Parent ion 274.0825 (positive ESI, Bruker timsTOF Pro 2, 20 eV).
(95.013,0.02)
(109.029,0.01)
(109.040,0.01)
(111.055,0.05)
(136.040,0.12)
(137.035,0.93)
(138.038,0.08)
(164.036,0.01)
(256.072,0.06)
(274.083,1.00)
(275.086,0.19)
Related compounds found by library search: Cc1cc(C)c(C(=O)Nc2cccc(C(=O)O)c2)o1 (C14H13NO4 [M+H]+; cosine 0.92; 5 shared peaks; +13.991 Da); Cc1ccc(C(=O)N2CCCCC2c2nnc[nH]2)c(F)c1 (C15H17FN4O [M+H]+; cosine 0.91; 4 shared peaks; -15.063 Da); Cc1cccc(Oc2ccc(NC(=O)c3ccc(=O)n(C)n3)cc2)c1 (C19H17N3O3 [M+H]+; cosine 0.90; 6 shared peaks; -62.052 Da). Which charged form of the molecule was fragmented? [M+H]+. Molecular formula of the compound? C13H11N3O4. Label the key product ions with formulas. 256.072 C13H10N3O3+, 137.035 C6H5N2O2+, 136.040 C7H6NO2+, 111.055 C5H7N2O+. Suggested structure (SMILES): Cn1nc(C(=O)Nc2ccc3c(c2)OCO3)ccc1=O.
